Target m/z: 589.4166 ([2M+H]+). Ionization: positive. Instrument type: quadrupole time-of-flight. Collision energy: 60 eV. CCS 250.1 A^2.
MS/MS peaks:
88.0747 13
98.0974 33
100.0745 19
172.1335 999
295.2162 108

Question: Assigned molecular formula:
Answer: C15H26N4O2
Question: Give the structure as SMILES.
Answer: COCC1CN(Cc2nnc(C3CC3)n2C)CC(C)(C)O1
